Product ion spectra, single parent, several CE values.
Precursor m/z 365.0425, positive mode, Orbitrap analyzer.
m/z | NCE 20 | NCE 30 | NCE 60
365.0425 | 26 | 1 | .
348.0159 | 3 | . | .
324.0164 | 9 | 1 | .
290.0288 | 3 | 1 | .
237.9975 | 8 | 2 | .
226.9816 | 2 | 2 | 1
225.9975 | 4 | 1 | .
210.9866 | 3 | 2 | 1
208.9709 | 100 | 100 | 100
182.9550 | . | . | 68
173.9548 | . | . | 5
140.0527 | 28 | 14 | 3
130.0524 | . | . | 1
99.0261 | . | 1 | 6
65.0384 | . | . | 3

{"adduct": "[M+H]+", "fragments": "208.9709 C8H6BrN2+; 140.0527 C7H10NS+", "formula": "C15H17BrN4S", "smiles": "Cc1nc(C)c(CCNCc2cn3ccc(Br)cc3n2)s1"}
